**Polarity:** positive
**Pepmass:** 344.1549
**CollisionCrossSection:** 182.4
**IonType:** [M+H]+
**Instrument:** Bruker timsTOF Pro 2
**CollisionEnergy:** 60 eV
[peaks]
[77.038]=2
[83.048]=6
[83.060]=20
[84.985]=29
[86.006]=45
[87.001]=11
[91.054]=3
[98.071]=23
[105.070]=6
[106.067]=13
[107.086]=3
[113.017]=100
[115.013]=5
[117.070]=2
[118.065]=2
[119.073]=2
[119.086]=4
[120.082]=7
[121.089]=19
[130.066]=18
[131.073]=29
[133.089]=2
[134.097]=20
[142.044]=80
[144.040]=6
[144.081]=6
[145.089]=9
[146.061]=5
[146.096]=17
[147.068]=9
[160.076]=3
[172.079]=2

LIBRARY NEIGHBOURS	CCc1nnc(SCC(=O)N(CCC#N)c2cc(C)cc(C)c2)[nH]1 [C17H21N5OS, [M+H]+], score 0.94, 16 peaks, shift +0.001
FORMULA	C17H21N5OS
FRAGMENTS	142.044 C5H8N3S+, 134.097 C9H12N+, 131.073 C9H9N+, 121.089 C8H11N+, 113.017 C4H5N2S+, 98.071 C4H8N3+, 84.985 C2HN2S+, 83.060 C4H7N2+
GROUPS	amide; nitrile; thioether; benzene ring
SMILES	CCc1nnc(SCC(=O)N(CCC#N)c2ccc(C)c(C)c2)[nH]1
